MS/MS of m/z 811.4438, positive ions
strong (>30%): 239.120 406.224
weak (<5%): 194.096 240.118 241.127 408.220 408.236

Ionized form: [2M+H]+
Formula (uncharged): C23H27N5O2
Write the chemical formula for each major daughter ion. 406.224 C23H28N5O2+
Degree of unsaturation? 13
What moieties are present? amide; benzene ring; piperidine; pyrazole
Give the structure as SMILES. Cc1noc(C2CCCN(C(=O)c3nn(-c4ccccc4)c4c3CCCCC4)C2)n1
Instrument: Bruker timsTOF Pro 2
Energy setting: 20/40/60 eV combined
CCS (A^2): 277.1
